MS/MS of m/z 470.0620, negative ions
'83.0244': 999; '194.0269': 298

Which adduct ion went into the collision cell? [M+Cl]-
Q: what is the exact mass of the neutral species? 435.0923
Formula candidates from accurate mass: C19H21N3O5S2 (+0.8 ppm), C12H22ClF4NO9 (+1.6 ppm), C20H14FN7O2S (+2.8 ppm), C18H16F2N5O4P (+4.1 ppm), C13H23ClF5NO5S (+4.7 ppm); 128 CHNOPSFCl formulas within 5 ppm
What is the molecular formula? C19H21N3O5S2
Which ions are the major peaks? 83.0244 C3H3N2O-
Which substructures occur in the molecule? sulfone, sulfonamide, benzene ring
2D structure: S(=O)(=O)(Cc1noc(CCNS(=O)(=O)c2ccc(C)cc2)n1)c1ccc(C)cc1
Title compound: 4-METHYL-N-(2-{3-[(4-METHYLBENZENESULFONYL)METHYL]-1,2,4-OXADIAZOL-5-YL}ETHYL)BENZENE-1-SULFONAMIDE
Instrument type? Orbitrap ID-X
Collision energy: NCE 60%
